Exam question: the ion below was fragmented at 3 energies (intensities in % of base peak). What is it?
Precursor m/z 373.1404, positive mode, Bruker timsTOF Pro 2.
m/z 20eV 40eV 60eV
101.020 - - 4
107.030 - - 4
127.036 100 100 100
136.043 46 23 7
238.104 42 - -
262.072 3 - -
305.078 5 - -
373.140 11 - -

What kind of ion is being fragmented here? [M+H]+. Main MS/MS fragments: 238.104 C13H14F2NO+; 136.043 C4H10NO2S+; 127.036 C7H5F2+. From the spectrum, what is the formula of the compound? C17H22F2N2O3S. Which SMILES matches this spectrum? O=C(N1CCS(=O)(=O)CC1)N(Cc1c(F)cccc1F)C1CCCC1.
